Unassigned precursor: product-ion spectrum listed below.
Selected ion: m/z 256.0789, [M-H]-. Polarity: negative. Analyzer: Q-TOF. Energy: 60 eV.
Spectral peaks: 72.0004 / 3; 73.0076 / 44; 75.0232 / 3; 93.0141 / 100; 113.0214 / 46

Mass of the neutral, [M-H]- basis: 256.0789 + 1.0073 = 257.0862 Da
How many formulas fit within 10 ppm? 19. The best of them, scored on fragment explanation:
C12H13F2NO3 -0.7 ppm, 100%
C8H12FN7S +1.1 ppm, 76%
C8H9F2N7O +9.8 ppm, 100%
Fragments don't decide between C12H13F2NO3 and C8H9F2N7O here. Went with C12H13F2NO3 (-0.7 ppm, RDBE 6).
Annotated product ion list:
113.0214 C6H3F2-, loss of C6H9NO3
93.0141 C6H2F-, loss of C6H10FNO3
73.0076 C6H-, loss of C6H11F2NO3
72.0004 C6-, loss of C6H12F2NO3
Candidate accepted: CCCN(CC(=O)O)C(=O)c1cccc(F)c1F, C12H13F2NO3.
